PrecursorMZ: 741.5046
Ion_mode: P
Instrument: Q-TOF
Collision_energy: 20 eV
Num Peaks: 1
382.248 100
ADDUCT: [2M+Na]+
NEUTRAL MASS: 359.2573
FORMULA: C21H33N3O2
